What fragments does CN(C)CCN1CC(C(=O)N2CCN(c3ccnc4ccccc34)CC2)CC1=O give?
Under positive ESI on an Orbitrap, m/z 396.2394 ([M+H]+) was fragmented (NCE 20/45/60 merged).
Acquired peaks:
mz,intensity,formula
56.049,4,C3H6N+
70.065,6,C4H8N+
72.081,6,C4H10N+
82.065,22,C5H8N+
110.060,100,C6H8NO+
124.076,8,C7H10NO+
171.092,6,C11H11N2+
207.113,5,C11H15N2O2+
214.134,6,C13H16N3+
226.134,4,C14H16N3+
351.181,40,C20H23N4O2+
396.240,63,C22H30N5O2+
